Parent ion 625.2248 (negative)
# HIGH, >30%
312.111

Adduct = [2M-H]-
Formula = C15H15N5O3
Precursor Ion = C30H29N10O6-
Fragments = 312.111 C15H14N5O3-
Instrument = Bruker timsTOF Pro 2
Collision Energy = 40 eV
Ccs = 223.8
